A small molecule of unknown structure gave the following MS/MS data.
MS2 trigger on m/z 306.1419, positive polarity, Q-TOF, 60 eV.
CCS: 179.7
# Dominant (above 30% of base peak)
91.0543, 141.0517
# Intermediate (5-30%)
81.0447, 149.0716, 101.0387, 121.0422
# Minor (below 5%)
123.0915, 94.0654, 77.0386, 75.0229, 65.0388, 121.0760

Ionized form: [M+H]+
Mass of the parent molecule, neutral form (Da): 305.1340
Best-matching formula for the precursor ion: C16H18F2N3O+
Assign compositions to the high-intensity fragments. 149.0716 C8H9N2O+; 141.0517 C8H7F2+; 123.0915 C7H11N2+; 101.0387 C8H5+; 91.0543 C7H7+; 81.0447 C4H5N2+
Can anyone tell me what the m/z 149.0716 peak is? C8H9N2O+
Anyone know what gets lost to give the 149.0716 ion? C8H9F2N
Is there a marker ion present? 91.0543 = benzyl/tropylium, 77.0386 = phenyl
State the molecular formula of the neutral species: C16H17F2N3O
Unsaturation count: 9
What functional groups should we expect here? amide; benzene ring; pyrazole
What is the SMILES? O=C(NCc1ccc(C(F)F)cc1)c1cnn2c1CCCC2
Name: N-{[4-(difluoromethyl)phenyl]methyl}-4H,5H,6H,7H-pyrazolo[1,5-a]pyridine-3-carboxamide
